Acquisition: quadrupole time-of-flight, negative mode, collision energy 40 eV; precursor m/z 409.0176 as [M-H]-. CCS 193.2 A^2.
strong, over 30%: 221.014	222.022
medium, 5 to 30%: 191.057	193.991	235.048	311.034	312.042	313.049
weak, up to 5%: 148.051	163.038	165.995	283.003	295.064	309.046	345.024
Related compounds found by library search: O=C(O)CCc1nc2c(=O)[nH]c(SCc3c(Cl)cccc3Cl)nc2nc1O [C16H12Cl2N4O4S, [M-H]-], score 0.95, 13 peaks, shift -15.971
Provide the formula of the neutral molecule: C16H12ClFN4O4S
Structure, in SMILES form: O=C(O)CCc1nc2c(=O)[nH]c(SCc3c(F)cccc3Cl)nc2nc1O
